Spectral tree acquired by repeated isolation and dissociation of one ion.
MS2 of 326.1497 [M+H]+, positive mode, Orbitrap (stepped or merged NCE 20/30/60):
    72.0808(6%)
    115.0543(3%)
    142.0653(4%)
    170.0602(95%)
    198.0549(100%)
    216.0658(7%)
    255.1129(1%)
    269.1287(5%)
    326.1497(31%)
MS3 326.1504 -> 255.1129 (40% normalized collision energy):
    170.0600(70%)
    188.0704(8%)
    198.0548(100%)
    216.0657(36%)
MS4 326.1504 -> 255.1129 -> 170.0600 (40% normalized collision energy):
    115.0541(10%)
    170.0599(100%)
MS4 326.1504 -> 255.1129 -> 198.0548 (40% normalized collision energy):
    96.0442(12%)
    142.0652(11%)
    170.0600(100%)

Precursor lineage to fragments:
C18H20N3O3+ -(C3H5NO)-> C15H15N2O2+ -(C4H7NO)-> C11H8NO+
C18H20N3O3+ -(C3H5NO)-> C15H15N2O2+ -(C3H7N)-> C12H8NO2+
1. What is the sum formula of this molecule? C18H19N3O3
2. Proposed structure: CC1CN(C(=O)c2cccc(Oc3ccccn3)c2)CC(=O)N1C
